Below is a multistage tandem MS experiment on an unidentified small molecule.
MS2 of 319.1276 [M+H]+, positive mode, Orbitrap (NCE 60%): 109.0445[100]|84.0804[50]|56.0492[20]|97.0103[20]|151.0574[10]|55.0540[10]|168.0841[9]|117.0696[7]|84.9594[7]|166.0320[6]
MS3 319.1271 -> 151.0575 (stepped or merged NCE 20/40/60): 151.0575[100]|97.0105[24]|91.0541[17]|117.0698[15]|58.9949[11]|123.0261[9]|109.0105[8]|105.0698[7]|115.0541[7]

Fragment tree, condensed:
C17H20FN2OS+ -(C8H9FN2O)-> C9H11S+
1. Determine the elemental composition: C17H19FN2OS
2. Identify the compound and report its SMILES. O=C(NCc1ccc(F)cc1)N1CCC(c2cccs2)CC1
